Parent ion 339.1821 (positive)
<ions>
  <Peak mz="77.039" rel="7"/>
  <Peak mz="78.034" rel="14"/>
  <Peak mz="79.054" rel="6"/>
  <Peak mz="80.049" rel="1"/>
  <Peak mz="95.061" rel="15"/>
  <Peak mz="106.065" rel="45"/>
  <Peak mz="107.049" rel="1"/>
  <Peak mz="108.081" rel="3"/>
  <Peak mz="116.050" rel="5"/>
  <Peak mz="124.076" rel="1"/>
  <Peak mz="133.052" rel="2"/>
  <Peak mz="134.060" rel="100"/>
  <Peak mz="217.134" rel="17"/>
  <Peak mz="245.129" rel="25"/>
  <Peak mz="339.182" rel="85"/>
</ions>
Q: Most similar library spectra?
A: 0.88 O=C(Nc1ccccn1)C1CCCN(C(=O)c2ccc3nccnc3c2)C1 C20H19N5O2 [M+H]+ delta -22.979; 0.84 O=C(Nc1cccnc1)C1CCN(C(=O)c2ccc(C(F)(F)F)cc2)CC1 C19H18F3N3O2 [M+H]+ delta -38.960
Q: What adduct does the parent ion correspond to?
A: [M+H]+
Q: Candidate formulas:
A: C19H22N4O2 (+1.6 ppm), C15H30O6S (-4.4 ppm), C12H27FN6S2 (+7.6 ppm), C17H21F3N4 (+8.8 ppm); 38 CHNOPSFCl formulas within 10 ppm
Q: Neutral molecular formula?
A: C19H22N4O2
Q: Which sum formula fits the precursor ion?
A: C19H23N4O2+
Q: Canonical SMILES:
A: CCc1cnccc1C(=O)N1CCCC(C(=O)Nc2ccccn2)C1
Q: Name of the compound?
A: 1-(3-ethylpyridine-4-carbonyl)-N-(pyridin-2-yl)piperidine-3-carboxamide
Q: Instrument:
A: Bruker timsTOF Pro 2
Q: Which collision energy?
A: 20/40/60 eV combined
Q: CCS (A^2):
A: 178.9
